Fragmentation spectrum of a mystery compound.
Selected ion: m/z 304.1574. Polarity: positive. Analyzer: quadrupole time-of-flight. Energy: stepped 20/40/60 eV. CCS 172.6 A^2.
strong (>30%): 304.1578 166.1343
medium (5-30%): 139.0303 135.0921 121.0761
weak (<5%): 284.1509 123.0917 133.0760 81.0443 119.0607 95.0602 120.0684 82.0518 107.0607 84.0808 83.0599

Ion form [M+H]+; neutral M computed as 304.1574 - 1.0073 = 303.1501.
Elemental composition C15H18FN5O (+1.9 ppm, RDBE 9), picked from 22 formulas within 10 ppm.
So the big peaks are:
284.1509 C15H18N5O+, loss of hydrogen fluoride (FH)
166.1343 C9H16N3+, loss of C6H3FN2O
139.0303 C6H4FN2O+, loss of C9H15N3
135.0921 C8H11N2+, loss of C7H8FN3O
133.0760 C8H9N2+, loss of C7H10FN3O
123.0917 C7H11N2+, loss of C8H8FN3O
121.0761 C7H9N2+, loss of C8H10FN3O
Annotation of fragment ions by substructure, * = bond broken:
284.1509 *c1cnccc1NC(=O)N(C)CC1CCc2nccn2C1
166.1343 *N(C)CC1CCc2nccn2C1
139.0303 *C(=O)Nc1ccncc1F
135.0921 *CC1CCc2nccn2C1
Taken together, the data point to CN(CC1CCc2nccn2C1)C(=O)Nc1ccncc1F (C15H18FN5O).
